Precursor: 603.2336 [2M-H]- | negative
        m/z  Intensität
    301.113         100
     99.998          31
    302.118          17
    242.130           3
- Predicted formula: C15H18N4OS
- Main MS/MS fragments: 301.113 C15H17N4OS-, 99.998 C2H2N3S-
- Elucidated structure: O=C(Nc1nncs1)NC(c1ccccc1)C1CCCC1
- Exam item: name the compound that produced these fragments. 1-[cyclopentyl(phenyl)methyl]-3-(1,3,4-thiadiazol-2-yl)urea
- MS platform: Bruker timsTOF Pro 2
- CE: 20/40/60 eV combined
- CCS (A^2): 249.4
